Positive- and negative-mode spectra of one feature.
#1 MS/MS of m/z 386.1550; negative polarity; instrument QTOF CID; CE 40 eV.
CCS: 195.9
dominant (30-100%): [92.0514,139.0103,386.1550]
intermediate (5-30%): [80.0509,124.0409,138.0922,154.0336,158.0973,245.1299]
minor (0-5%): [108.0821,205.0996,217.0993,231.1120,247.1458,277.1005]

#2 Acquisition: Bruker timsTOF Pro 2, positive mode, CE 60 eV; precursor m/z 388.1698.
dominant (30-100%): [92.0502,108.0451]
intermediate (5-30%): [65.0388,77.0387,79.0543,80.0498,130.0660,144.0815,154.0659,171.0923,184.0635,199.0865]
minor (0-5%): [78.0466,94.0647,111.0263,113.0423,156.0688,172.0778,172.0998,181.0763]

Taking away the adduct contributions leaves 387.1623 from 386.1550 as [M-H]-, 387.1625 from 388.1698 as [M+H]+.
1. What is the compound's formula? C20H25N3O3S
2. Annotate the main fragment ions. from the [M-H]- precursor, 245.1299 C14H17N2O2-; 139.0103 C6H5NOS-; 138.0922 C8H12NO-; 92.0514 C6H6N-; 80.0509 C5H6N-
3. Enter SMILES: Cc1c[nH]cc1C(=O)N1CCOC2(CCS(=O)(=Nc3ccccc3)CC2)C1
4. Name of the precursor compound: 4-(4-methyl-1H-pyrrole-3-carbonyl)-9-(phenylimino)-1-oxa-9lambda6-thia-4-azaspiro[5.5]undecan-9-one
